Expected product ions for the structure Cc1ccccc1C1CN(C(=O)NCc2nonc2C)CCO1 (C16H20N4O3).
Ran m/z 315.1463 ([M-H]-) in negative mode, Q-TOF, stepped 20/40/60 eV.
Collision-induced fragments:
strong (>30%): 83.0252 [C3H3N2O-] 176.1086 [C11H14NO-]
medium (5-30%): 115.0545 [C9H7-] 133.0679 146.0954 173.0831 178.1004 315.1457 [C16H19N4O3-]
weak (<5%): 147.0805 [C10H11O-]
